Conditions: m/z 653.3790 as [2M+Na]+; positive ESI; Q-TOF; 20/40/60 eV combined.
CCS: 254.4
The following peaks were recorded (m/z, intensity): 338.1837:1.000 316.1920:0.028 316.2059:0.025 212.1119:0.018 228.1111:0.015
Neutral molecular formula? C18H25N3O2
Which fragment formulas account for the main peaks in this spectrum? 338.1837 C18H25N3NaO2+
Inferred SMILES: CC(C)n1c(CNC(=O)C(C)(O)C2CCC2)nc2ccccc21
What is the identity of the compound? 2-cyclobutyl-2-hydroxy-N-{[1-(propan-2-yl)-1H-1,3-benzodiazol-2-yl]methyl}propanamide
